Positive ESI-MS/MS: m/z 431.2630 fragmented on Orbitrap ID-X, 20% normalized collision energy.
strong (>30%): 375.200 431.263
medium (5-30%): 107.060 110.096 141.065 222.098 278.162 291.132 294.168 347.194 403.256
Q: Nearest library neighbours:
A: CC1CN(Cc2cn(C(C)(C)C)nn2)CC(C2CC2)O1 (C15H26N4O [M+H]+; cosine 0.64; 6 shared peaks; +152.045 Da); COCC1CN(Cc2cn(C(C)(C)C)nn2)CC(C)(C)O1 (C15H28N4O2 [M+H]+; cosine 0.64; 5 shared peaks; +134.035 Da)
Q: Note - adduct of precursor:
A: [M+H]+
Q: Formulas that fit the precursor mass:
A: C19H30N10O2 (+0.9 ppm), C26H36ClFN2 (+1.4 ppm), C24H32F2N4O (+3.0 ppm), C17H40FN4O3PS (+3.4 ppm), C23H42O3S2 (-4.2 ppm); 38 CHNOPSFCl formulas within 5 ppm
Q: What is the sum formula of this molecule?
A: C19H30N10O2
Q: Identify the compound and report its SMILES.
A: CC(C)(C)n1cc(CN(Cc2cn(CC(=O)O)nn2)Cc2cn(C(C)(C)C)nn2)nn1
Q: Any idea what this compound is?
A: BTTAA
